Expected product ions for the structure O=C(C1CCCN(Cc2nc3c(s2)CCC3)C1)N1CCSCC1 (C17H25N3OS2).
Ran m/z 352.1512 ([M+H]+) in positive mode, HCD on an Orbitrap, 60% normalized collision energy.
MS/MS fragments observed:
138.037 100, 227.121 36, 184.079 8, 126.091 8, 98.096 8, 97.011 7, 116.053 7, 84.081 7, 112.076 6, 104.053 4, 215.121 3, 96.081 3
